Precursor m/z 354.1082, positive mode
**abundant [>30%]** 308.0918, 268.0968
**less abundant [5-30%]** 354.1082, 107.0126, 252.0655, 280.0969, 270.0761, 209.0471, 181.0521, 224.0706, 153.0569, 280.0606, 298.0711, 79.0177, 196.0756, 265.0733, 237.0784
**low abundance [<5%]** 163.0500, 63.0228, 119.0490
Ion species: [M+H]+. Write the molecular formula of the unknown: C18H15N3O5. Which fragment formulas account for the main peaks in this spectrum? 119.0490 C8H7O+, 107.0126 C6H3O2+, 79.0177 C5H3O+, 63.0228 C5H3+. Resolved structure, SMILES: COc1cccc(-c2c(C(=O)O)nnn2-c2ccc3c(c2)OCCO3)c1. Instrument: Orbitrap ID-X, MSn scans merged into one pseudo-MS2. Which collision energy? NCE 20/30/40/60 merged.
